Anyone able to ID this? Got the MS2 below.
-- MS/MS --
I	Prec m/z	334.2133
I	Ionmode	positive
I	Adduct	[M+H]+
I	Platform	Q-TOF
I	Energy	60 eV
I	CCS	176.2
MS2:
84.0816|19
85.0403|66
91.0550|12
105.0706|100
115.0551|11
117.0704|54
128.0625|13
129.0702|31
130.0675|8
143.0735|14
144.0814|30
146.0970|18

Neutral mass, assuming [M+H]+: 334.2133 - 1.0073 = 333.2060 Da.
Formula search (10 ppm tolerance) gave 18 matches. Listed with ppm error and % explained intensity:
C18H27N3O3 +2.3 ppm, 98%
C16H24FN7 -5.1 ppm, 80%
C11H24FN9O2 +7.0 ppm, 62%
C13H25F2N7O -8.5 ppm, 70%
C23H27NO -9.7 ppm, 80%
The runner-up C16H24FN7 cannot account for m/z 85.0403, which C18H27N3O3 explains as C3H5N2O+.
We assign C18H27N3O3, which fits the MS/MS peaks best (+2.3 ppm; RDBE = 7).
Fragment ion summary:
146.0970 C10H12N+, loss of C8H16N2O3
144.0814 C10H10N+, loss of C8H18N2O3
143.0735 C10H9N+, loss of C8H19N2O3
129.0702 C10H9+, loss of C8H19N3O3
128.0625 C10H8+, loss of C8H20N3O3
117.0704 C9H9+, loss of C9H19N3O3
105.0706 C8H9+, loss of C10H19N3O3
85.0403 C3H5N2O+, loss of C15H23NO2
84.0816 C5H10N+, loss of C13H18N2O3; tetrahydropyridinium (piperidine type)
Here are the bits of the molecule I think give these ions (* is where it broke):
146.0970 *CC1Cc2ccccc2CN1
144.0814 *CC1Cc2ccccc2CN1
105.0706 *Cc1ccccc1C*
84.0816 *C1CCN(*)CC1
Our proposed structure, O=C(NCC1Cc2ccccc2CN1)N1CCC(OCCO)CC1, matches the formula C18H27N3O3.
